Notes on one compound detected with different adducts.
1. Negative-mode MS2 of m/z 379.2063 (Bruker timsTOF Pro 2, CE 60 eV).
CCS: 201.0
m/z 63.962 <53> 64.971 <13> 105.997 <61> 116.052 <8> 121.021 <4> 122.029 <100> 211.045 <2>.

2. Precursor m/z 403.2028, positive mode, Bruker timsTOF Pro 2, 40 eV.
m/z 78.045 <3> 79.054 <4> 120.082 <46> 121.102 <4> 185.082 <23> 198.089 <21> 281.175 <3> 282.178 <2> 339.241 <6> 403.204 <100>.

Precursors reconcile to 380.2136 from 379.2063 as [M-H]-, 380.2136 from 403.2028 as [M+Na]+.
- What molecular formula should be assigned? C20H32N2O3S
- What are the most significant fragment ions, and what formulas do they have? from the [M-H]- precursor, 122.029 C3H8NO2S-; 116.052 C8H6N-; 105.997 C2H4NO2S-; 64.971 HO2S-; 63.962 O2S-
- What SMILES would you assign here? CC(C)NS(=O)(=O)Cc1ccccc1CNC(=O)CCC1CCCCC1
